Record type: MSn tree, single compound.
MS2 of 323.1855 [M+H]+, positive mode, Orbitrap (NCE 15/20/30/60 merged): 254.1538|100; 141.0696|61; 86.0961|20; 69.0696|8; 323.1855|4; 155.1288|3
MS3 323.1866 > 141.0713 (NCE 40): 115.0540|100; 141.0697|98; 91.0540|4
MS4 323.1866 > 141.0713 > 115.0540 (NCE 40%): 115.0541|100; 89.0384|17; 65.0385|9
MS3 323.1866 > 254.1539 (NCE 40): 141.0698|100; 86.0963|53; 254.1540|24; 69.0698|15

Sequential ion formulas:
C19H23N4O+ -(C2H3N3)-> C17H20NO+
Formula: C19H22N4O
Smiles: CC(C)C(Cn1ccnn1)NC(=O)Cc1cccc2ccccc12
